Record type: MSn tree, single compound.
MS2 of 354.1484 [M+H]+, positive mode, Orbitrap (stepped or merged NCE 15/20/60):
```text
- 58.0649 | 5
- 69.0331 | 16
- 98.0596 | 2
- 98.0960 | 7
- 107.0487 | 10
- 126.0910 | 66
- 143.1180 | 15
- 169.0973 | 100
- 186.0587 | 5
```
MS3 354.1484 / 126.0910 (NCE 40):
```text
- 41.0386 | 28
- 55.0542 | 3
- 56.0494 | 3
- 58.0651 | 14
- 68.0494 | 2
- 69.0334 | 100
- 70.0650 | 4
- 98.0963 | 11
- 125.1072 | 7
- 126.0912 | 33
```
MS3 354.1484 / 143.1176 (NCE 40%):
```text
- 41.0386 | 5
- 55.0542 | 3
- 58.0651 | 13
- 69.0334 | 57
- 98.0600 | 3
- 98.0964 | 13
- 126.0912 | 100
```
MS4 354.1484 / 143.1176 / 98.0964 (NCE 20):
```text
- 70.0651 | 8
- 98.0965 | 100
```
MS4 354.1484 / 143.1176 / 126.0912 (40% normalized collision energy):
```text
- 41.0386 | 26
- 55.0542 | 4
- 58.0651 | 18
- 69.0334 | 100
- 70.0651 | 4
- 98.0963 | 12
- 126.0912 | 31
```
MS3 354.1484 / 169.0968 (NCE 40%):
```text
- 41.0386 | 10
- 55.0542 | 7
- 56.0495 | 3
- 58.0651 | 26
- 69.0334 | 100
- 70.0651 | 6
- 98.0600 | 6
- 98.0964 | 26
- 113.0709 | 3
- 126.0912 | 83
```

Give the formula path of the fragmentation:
C16H24N3O4S+, minus C9H12N2O3S gives C7H12NO+
C16H24N3O4S+, minus C9H9NO3S gives C7H15N2O+, minus CH3NO gives C6H12N+
C16H24N3O4S+, minus C9H9NO3S gives C7H15N2O+, minus H3N gives C7H12NO+
C16H24N3O4S+, minus C8H11NO2S gives C8H13N2O2+
What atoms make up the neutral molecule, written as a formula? C16H23N3O4S. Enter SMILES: CC(CN1CCCC1=O)NC(=O)NCc1ccc(S(C)(=O)=O)cc1. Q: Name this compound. 1-[(4-methanesulfonylphenyl)methyl]-3-[1-(2-oxopyrrolidin-1-yl)propan-2-yl]urea.
